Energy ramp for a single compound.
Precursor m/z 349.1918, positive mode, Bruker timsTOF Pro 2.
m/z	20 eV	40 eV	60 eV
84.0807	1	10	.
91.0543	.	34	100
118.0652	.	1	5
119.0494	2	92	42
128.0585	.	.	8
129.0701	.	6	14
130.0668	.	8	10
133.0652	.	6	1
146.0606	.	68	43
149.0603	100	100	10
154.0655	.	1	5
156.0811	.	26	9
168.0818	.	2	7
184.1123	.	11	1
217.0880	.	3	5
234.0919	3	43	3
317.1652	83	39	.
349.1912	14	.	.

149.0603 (C9H9O2+) is most intense at low collision energy but is overtaken by 91.0543 (C7H7+) at high collision energy.
Adduct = [M+H]+
Formula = C22H24N2O2
Smiles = c12ccccc1cc(C1CCN(C(=O)c3ccccc3COC)CC1)[nH]2
